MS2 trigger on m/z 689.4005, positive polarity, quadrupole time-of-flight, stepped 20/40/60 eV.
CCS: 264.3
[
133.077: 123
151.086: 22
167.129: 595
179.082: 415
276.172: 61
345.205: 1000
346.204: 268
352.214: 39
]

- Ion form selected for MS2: [2M+H]+
- Candidate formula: C17H24N6O2
- Main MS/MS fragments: 345.205 C17H25N6O2+, 276.172 C15H22N3O2+, 179.082 C9H11N2O2+, 167.129 C8H15N4+, 133.077 C8H9N2+
- Which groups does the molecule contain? amide; piperidine; pyrazole
- Translate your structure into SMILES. O=C(c1c[nH]nc1C1CCOCC1)N1CCCC(Cn2ccnn2)C1
